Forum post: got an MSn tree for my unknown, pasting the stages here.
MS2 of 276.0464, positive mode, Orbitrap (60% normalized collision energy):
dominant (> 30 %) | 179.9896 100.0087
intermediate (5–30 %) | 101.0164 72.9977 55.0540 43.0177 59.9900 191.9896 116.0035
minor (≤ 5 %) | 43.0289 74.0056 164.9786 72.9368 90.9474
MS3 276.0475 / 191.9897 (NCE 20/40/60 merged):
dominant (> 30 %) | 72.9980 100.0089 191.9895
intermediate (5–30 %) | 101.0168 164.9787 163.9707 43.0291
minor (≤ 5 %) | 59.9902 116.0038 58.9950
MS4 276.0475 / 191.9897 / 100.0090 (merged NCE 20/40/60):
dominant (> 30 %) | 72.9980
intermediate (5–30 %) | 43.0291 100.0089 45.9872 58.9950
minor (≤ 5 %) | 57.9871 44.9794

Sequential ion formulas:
C9H14N3O3S2+, minus C5H8O gives C4H6N3O2S2+, minus CH2NO2S gives C3H4N2S+
Q: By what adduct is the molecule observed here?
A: [M+H]+
Q: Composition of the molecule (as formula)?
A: C9H13N3O3S2
Q: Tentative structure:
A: CC(=O)Nc1ncc(S(=O)(=O)NCC2CC2)s1
